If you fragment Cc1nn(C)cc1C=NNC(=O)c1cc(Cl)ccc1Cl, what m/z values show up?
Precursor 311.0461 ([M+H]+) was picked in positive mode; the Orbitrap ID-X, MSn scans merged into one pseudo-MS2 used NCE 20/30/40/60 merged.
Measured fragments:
strong (>30%): 108.9838 [C6H2Cl+] 122.0710 [C6H8N3+] 172.9555 [C7H3Cl2O+] 172.9667 311.0455 [C13H13Cl2N4O+]
medium (5-30%): 42.0338 74.0149 [C6H2+] 86.9631 97.0759 [C5H9N2+] 126.9944 128.0023 144.9605 [C6H3Cl2+] 162.9712 189.9819 [C7H6Cl2NO+]
weak (<5%): 54.0338 81.0446 [C4H5N2+]
